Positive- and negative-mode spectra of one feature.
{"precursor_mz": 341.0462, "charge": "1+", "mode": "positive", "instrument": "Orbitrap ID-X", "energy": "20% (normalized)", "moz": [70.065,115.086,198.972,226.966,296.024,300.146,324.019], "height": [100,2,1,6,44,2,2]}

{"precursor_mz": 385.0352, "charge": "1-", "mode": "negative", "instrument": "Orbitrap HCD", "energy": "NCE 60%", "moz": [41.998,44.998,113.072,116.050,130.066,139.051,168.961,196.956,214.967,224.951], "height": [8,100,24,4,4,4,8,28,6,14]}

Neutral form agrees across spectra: 340.0389 from 341.0462 as [M+H]+; 340.0370 from 385.0352 as [M+HCOO]-.
Composition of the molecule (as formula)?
C15H14Cl2N2O3
Assign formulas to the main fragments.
from the [M+HCOO]- precursor, 224.951 C10H3Cl2O2-; 196.956 C9H3Cl2O-; 168.961 C8H3Cl2-; 113.072 C5H9N2O-; 41.998 CNO-
SMILES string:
NC(=O)C1CCCN1C(=O)Cc1coc2c(Cl)c(Cl)ccc12
